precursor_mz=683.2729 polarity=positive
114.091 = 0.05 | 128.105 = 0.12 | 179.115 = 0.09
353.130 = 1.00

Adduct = [2M+Na]+
Formula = C15H23FN2O3S
Smiles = COC1CC(CN(C)S(=O)(=O)c2cccc(C)c2F)N(C)C1
Instrument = Bruker timsTOF Pro 2
Collision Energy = 60 eV
Ccs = 230.0
